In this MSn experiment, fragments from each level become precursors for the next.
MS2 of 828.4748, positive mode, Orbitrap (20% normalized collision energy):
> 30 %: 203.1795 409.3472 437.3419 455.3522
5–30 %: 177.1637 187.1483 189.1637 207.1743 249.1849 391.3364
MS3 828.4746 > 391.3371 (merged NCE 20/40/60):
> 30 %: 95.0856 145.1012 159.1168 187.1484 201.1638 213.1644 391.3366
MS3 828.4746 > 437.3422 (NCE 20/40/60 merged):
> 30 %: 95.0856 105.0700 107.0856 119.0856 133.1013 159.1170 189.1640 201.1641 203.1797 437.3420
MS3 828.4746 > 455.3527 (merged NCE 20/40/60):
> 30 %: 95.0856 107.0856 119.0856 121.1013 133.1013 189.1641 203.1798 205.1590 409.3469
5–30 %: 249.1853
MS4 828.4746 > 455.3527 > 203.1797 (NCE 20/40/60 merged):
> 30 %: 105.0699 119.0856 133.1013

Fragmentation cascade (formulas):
C42H70NO15+ -(C13H27NO15)-> C29H43+
C42H70NO15+ -(C12H25NO13)-> C30H45O2+
C42H70NO15+ -(C12H23NO12)-> C30H47O3+ -(C15H24O3)-> C15H23+
{"adduct": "[M+NH4]+", "formula": "C42H66O15", "np_class": "Terpenoids; Triterpenoids; Oleanane triterpenoids", "smiles": "CC1(C)CCC2(C(=O)OC3OC(CO)C(O)C(O)C3O)CCC3(C)C(=CCC4C5(C)CC(O)C(OC6OC(C(=O)O)C(O)C(O)C6O)C(C)(C)C5CCC43C)C2C1"}
